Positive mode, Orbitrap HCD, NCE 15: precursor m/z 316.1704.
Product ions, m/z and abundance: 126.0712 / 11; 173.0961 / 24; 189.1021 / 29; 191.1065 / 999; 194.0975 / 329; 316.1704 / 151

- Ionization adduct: [M+H]+
- Which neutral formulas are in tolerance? C11H26FN3O4S (+1.0 ppm), C19H22FNO2 (-1.1 ppm), C11H24ClF2N5O (-2.0 ppm), C13H28Cl2FN3 (-4.2 ppm), C16H23F2NO3 (-4.7 ppm); 15 CHNOPSFCl formulas within 5 ppm
- State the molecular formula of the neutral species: C19H22FNO2
- State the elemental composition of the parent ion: C19H23FNO2+
- MS2 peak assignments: 194.0975 C11H13FNO+, 191.1065 C12H15O2+
- Propose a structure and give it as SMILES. COc1ccc(CCCC(=O)Nc2cccc(F)c2C)c(C)c1
- Common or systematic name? N-(3-fluoro-2-methylphenyl)-4-(4-methoxy-2-methylphenyl)butanamide
